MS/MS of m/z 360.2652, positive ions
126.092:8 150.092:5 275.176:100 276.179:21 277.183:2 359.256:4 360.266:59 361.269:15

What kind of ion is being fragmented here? [M+H]+. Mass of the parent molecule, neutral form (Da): 359.2573. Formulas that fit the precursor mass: C21H33N3O2 (+1.8 ppm), C19H38NO3P (-2.8 ppm), C16H33F4N3O (+5.4 ppm), C19H32F3N3 (+8.6 ppm), C18H34F5N (-9.0 ppm); 15 CHNOPSFCl formulas within 10 ppm. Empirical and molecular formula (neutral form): C21H33N3O2. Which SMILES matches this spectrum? COc1ccccc1C(CNC(=O)C(C)C1CCNC1)N1CCCCC1. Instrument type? Bruker timsTOF Pro 2. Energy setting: 20 eV. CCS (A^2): 189.8.
